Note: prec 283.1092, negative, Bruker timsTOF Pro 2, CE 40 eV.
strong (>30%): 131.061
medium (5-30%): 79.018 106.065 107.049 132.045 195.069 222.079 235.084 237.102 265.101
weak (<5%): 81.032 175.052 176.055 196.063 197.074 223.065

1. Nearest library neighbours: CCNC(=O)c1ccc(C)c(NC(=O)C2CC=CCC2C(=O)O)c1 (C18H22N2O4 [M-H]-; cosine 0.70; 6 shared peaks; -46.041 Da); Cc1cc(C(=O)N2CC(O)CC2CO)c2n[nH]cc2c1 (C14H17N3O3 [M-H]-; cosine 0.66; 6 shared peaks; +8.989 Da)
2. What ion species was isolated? [M-H]-
3. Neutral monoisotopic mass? 284.1161
4. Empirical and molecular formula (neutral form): C16H16N2O3
5. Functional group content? amide, benzene ring, furan
6. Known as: N-(2-carbamoyl-5-methylphenyl)-2-cyclopropylfuran-3-carboxamide
7. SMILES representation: Cc1ccc(C(N)=O)c(NC(=O)c2ccoc2C2CC2)c1
